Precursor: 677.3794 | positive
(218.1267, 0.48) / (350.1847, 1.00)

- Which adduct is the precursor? [2M+Na]+
- Formula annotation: C19H25N3O2
- Main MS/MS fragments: 350.1847 C19H25N3NaO2+; 218.1267 C10H17N3NaO+
- Putative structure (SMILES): O1CC(NC(=O)c2cc(C)n(C(CC)CC)n2)c2cc(C)ccc21
- Instrument: Bruker timsTOF Pro 2
- Collision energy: 60 eV
- CCS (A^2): 275.9
